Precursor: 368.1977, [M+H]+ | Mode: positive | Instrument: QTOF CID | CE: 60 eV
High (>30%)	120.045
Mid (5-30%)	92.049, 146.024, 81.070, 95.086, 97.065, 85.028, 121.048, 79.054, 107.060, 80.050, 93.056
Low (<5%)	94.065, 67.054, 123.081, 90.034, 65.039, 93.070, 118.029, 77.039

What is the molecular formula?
C21H25N3O3
Identify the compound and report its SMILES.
O=C(CCC1CCCCO1)Nc1ccc(C(=O)NCc2ccncc2)cc1
